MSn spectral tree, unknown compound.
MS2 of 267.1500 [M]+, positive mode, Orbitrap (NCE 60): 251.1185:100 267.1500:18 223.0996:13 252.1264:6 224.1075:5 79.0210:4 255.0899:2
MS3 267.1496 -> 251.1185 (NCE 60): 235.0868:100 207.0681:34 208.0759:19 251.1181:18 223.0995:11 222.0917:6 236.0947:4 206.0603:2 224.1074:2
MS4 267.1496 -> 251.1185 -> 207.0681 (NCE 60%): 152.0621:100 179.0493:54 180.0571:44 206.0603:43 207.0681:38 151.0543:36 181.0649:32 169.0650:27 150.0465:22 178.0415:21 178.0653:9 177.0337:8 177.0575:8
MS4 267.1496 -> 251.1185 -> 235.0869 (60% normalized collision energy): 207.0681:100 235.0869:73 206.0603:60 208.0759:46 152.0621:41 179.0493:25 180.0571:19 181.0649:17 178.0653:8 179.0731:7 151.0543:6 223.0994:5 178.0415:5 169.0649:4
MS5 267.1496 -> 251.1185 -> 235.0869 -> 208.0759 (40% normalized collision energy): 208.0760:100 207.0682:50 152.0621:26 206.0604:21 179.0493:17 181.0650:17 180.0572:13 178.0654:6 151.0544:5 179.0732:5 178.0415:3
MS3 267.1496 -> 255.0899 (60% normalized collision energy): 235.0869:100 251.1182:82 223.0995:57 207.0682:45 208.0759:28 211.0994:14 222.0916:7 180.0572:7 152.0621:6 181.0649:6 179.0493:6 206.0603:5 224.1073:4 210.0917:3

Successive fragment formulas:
C17H19N2O+ -(CH4)-> C16H15N2O+ -(C2H6N)-> C14H9NO+
C17H19N2O+ -(CH4)-> C16H15N2O+ -(CH4)-> C15H11N2O+ -(CHN)-> C14H10NO+
{"formula": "C17H19N2O+", "class": "Benzopyrans / 1-benzopyrans", "smiles": "CN(C)c1ccc2cc3ccc(=[N+](C)C)cc-3oc2c1", "name": "3,6-bis(dimethylamino)xanthylium"}
